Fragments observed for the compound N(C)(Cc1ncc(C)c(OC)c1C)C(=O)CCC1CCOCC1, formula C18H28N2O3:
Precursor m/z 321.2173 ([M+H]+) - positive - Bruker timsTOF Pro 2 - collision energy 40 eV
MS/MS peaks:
77.039, 4% "C6H5+"; 79.054, 2% "C6H7+"; 91.055, 2% "C7H7+"; 93.070, 9% "C7H9+"; 95.086, 5% "C7H11+"; 120.081, 42% "C8H10N+"; 150.092, 100% "C9H12NO+"; 181.134, 59% "C10H17N2O+"
